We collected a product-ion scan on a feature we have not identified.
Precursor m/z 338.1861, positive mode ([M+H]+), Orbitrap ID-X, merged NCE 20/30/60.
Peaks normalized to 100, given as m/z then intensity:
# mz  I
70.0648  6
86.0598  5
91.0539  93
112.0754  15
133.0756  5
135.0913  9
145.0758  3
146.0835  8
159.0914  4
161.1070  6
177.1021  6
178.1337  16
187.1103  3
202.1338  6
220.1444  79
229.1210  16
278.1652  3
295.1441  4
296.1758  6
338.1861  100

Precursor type [M+H]+; M(neutral) = 338.1861 - 1.0073 = 337.1788 Da.
14 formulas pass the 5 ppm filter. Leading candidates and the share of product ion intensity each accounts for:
C20H23N3O2 -0.6 ppm, 100%
C13H20FN9O +4.0 ppm, 96%
C17H24FN3O3 -4.0 ppm, 100%
Candidate C20H23N3O2 preferred (-0.6 ppm, RDBE 11); candidates such as C17H24FN3O3 achieve the same coverage only with more heteroatom kinds.
Sub-formulas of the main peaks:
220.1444 C12H18N3O+, loss of C8H6O
178.1337 C10H16N3+, loss of C10H8O2
177.1021 C10H13N2O+, loss of C10H11NO
146.0835 C9H10N2+, loss of C11H14NO2
135.0913 C8H11N2+, loss of C12H13NO2
112.0754 C6H10NO+, loss of C14H14N2O
91.0539 C7H7+, loss of C13H17N3O2; benzyl/tropylium
The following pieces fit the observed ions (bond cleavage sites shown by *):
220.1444 *Nc1ccccc1N1CCN(C(C)=O)CC1
178.1337 *Nc1ccccc1N1CCN(*)CC1
112.0754 *CCN(CC*)C(C)=O
91.0539 *Cc1ccccc1
These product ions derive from C(C)(=O)N1CCN(c2ccccc2NC(=O)Cc2ccccc2)CC1, molecular formula C20H23N3O2.
Similar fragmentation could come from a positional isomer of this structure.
